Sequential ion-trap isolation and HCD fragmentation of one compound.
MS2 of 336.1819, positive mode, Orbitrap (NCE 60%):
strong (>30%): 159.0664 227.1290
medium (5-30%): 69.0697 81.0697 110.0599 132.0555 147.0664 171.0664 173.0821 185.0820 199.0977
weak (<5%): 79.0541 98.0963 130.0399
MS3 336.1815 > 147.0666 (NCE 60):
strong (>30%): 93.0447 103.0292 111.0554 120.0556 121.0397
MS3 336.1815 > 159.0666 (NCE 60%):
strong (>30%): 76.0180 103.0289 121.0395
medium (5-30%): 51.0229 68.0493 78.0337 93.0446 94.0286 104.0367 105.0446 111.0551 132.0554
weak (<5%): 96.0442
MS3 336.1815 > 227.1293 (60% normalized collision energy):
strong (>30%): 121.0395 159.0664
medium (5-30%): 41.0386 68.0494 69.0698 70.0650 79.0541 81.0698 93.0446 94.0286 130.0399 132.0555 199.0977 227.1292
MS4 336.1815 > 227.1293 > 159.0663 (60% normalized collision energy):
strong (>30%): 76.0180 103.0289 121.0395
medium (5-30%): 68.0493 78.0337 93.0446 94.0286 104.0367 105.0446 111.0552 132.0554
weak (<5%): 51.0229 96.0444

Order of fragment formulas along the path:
C19H22N5O+ -(C12H15NO)-> C7H7N4+
C19H22N5O+ -(C11H15NO)-> C8H7N4+
C19H22N5O+ -(C6H7NO)-> C13H15N4+ -(C5H8)-> C8H7N4+
Question: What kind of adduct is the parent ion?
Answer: [M+H]+
Question: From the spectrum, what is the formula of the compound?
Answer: C19H21N5O
Question: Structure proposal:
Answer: Cc1cc(OCC2CCN(c3ncnc4ncccc34)CC2)ccn1
